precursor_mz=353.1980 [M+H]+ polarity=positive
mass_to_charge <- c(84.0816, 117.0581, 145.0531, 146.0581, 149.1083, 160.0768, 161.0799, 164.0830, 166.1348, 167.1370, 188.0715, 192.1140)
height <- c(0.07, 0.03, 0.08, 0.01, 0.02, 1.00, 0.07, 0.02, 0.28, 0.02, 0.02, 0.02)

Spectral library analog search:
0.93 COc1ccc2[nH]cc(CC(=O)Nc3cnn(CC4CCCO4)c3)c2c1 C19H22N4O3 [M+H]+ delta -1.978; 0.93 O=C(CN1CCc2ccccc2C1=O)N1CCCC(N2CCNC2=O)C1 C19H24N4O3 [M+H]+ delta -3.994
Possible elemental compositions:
C20H24N4O2 (+2.3 ppm), C17H30F2O3S (+6.7 ppm), C14H29ClN4O4 (+8.5 ppm), C20H29FO2S (+9.9 ppm); 40 CHNOPSFCl formulas within 10 ppm
Which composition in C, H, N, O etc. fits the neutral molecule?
C20H24N4O2
Annotate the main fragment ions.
166.1348 C9H16N3+; 160.0768 C10H10NO+; 84.0816 C5H10N+
Do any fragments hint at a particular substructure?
84.0816 = tetrahydropyridinium (piperidine type)
Connectivity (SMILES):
COc1ccc2[nH]cc(CC(=O)N3CCC(c4ccnn4C)CC3)c2c1
Which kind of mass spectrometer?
Bruker timsTOF Pro 2
Which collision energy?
40 eV
Collision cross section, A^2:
175.9
